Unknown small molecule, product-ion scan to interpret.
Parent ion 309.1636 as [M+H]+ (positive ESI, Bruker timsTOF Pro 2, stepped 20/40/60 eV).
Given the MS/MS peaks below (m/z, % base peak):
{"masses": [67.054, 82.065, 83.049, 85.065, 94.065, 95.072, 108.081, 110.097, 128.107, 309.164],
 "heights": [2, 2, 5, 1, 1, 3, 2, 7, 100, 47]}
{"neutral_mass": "308.1558", "precursor_ion": "C16H25N2O2S+", "fragments": "128.107 C7H14NO+, 110.097 C7H12N+, 83.049 C5H7O+", "formula": "C16H24N2O2S", "rdbe": "6", "groups": "amide; alcohol; tertiary amine; piperidine; thiophene", "smiles": "O=C(CCN1CCC(CO)CC1)N1CCc2sccc2C1"}
